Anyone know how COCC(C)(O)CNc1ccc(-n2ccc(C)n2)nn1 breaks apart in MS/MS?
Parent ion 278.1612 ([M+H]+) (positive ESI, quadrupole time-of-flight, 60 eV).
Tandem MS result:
78.0341|12
79.0294|100 C4H3N2+
81.0448|24 C4H5N2+
82.0524|12 C4H6N2+
83.0607|16 C4H7N2+
92.0370|15 C5H4N2+
92.0496|13
93.0450|28 C5H5N2+
105.0448|27
118.0405|15
118.0526|18
119.0564|46
131.0586|31
132.0596|56
144.0565|13 C8H6N3+
146.0719|61 C8H8N3+
147.0674|10 C7H7N4+
200.0935|13 C10H10N5+
212.0934|15 C11H10N5+
Ion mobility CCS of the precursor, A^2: 166.7
